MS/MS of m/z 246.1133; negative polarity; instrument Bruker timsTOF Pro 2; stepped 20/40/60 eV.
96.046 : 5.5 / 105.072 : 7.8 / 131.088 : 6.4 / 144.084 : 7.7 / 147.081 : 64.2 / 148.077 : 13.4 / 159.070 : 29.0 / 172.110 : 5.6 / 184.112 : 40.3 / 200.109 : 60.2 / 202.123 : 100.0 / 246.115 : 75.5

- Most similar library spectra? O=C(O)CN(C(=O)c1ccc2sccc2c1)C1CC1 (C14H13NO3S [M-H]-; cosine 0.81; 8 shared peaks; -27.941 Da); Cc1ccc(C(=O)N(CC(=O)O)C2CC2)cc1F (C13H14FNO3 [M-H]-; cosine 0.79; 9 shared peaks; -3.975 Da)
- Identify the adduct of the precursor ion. [M-H]-
- What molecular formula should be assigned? C14H17NO3
- Rings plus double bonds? 7
- Canonical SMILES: C=CCN(CC(=O)O)C(=O)c1cc(C)cc(C)c1
